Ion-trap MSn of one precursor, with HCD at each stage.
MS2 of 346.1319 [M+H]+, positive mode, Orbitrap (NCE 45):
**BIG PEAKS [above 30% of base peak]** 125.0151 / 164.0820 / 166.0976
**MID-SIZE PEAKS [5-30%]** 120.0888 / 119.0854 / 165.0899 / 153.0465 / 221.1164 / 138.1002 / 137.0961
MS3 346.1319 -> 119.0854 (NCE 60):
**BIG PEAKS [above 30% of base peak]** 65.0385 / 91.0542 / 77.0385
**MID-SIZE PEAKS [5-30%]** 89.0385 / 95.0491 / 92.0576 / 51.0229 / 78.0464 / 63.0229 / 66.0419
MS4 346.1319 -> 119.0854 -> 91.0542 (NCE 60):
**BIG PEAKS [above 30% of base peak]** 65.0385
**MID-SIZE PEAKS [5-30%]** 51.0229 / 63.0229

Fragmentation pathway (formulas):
C18H21ClN3O2+ -(C9H10ClN3O2)-> C9H11+ -(C2H4)-> C7H7+
{"formula": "C18H20ClN3O2", "smiles": "c12nn(C)c(=O)cc1CN(C(=O)C(C)Cc1cccc(Cl)c1)CC2"}
